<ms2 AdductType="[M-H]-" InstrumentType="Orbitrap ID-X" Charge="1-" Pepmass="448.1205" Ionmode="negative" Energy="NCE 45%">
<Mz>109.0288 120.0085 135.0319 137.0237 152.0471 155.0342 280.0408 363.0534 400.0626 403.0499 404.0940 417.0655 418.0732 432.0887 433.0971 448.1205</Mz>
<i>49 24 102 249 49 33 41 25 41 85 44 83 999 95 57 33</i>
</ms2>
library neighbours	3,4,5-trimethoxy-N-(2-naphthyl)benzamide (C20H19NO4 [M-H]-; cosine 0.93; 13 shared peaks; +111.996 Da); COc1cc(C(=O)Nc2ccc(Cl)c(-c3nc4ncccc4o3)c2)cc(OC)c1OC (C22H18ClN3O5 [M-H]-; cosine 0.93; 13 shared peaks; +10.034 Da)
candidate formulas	C25H20FNO6 (+0.7 ppm), C18H29Cl2F3NO2P (+2.8 ppm), C19H29FNO4PS2 (+4.0 ppm); 123 CHNOPSFCl formulas within 5 ppm
formula	C25H20FNO6
smiles	COc1cc(C(=O)Nc2ccc3oc(-c4ccccc4F)cc(=O)c3c2)cc(OC)c1OC
